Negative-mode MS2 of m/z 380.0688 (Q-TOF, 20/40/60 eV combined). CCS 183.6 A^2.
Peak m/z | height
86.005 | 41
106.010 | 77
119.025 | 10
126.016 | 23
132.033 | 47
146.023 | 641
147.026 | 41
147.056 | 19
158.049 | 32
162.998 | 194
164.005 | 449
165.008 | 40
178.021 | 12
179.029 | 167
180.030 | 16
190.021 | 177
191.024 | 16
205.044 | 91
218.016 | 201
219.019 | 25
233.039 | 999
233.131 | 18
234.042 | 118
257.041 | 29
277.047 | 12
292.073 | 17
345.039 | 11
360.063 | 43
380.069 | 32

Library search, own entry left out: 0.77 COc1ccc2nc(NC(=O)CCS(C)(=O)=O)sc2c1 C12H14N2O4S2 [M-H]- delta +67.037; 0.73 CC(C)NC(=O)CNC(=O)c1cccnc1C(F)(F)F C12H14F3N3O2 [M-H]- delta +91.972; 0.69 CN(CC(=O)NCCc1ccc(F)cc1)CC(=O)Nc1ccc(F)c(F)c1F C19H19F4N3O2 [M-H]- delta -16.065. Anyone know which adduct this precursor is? [M-H]-. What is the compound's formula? C17H14F3N3O2S. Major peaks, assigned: 233.039 C11H9N2O2S-, 205.044 C10H9N2OS-, 179.029 C8H7N2OS-, 164.005 C7H4N2OS-, 162.998 C7H3N2OS-, 146.023 C6H3F3N-, 132.033 C7H4N2O-, 106.010 C6HFN-. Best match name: 2-[(6-methoxy-1H-1,3-benzodiazol-2-yl)sulfanyl]-N-(2,3,4-trifluorophenyl)propanamide. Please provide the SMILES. COc1ccc2nc(SC(C)C(=O)Nc3ccc(F)c(F)c3F)[nH]c2c1.
